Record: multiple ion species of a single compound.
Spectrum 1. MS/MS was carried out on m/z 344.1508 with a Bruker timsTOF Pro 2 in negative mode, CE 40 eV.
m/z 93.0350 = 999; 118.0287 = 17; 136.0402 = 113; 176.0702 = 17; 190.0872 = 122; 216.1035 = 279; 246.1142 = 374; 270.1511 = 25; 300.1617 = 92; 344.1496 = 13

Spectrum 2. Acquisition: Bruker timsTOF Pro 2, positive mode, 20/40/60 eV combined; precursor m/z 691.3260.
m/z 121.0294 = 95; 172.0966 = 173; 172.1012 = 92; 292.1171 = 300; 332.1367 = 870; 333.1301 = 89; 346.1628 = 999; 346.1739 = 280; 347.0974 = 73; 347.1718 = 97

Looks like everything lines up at 345.1581 from 344.1508 as [M-H]-; 345.1594 from 691.3260 as [2M+H]+ neutral.
- Formula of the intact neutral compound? C19H23NO5
- Annotate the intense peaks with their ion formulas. from the [M-H]- precursor, 246.1142 C14H16NO3-, 216.1035 C13H14NO2-, 190.0872 C11H12NO2-, 136.0402 C7H6NO2-, 93.0350 C6H5O-
- Top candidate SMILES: O=C(c1ccccc1OCC1CC1)N1CC2COCCC2(C(=O)O)C1
